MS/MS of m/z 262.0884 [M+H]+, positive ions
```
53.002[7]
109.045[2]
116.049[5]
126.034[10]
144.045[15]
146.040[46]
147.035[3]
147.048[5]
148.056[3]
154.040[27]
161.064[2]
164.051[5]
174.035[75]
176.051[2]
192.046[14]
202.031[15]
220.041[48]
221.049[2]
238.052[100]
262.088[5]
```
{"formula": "C14H12FNO3", "fragments": "220.041 C11H7FNO3+, 174.035 C10H5FNO+, 146.040 C9H5FN+", "groups": "carboxylic acid, benzene ring, pyridine, aryl fluoride", "smiles": "CC1CCc2cc(F)cc3c(=O)c(C(=O)O)cn1c23", "name": "flumequine", "instrument": "Orbitrap ID-X", "collision_energy": "NCE 75%"}
